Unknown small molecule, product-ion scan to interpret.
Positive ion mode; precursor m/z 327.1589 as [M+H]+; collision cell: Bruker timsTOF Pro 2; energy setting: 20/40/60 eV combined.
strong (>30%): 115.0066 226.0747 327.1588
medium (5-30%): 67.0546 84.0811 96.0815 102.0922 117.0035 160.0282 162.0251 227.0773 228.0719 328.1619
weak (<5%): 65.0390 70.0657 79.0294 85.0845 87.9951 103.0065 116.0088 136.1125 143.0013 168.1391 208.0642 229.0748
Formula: C15H23ClN4O2
Smiles: COC1CCN(C2CCCC2NC(=O)Cn2cc(Cl)cn2)C1
